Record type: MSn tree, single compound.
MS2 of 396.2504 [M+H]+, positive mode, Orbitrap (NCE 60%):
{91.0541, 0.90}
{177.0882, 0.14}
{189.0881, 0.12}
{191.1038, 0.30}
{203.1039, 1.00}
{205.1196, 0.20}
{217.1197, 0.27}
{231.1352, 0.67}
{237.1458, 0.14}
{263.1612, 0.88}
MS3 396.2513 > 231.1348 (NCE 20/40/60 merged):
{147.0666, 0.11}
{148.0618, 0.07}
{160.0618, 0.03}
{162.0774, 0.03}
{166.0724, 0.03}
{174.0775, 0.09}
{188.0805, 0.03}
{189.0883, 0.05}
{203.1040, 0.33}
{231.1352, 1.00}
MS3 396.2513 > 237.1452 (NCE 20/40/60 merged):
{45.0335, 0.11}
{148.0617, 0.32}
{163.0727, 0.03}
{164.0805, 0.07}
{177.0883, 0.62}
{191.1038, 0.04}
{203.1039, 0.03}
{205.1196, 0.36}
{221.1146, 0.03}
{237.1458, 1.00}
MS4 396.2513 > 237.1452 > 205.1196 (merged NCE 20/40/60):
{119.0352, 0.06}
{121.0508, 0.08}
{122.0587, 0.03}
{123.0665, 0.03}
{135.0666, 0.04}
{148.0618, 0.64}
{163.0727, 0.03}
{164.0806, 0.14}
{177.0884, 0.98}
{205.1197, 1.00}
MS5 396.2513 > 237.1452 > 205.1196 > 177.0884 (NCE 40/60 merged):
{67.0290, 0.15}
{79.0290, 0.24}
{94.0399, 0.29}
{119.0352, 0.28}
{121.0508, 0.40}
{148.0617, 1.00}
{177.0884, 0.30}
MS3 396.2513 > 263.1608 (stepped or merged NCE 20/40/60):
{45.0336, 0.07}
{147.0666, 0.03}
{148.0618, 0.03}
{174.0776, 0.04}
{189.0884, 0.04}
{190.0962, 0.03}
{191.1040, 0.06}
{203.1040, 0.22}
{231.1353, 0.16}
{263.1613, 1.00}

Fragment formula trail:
C21H30N7O+ -(C10H15NO)-> C11H15N6+
C21H30N7O+ -(C11H13N)-> C10H17N6O+ -(CH4O)-> C9H13N6+ -(C2H4)-> C7H9N6+
C21H30N7O+ -(C9H11N)-> C12H19N6O+
1. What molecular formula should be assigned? C21H29N7O
2. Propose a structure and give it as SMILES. COCCCNc1nc(N2CCN(Cc3ccccc3)CC2)nc2c1cnn2C
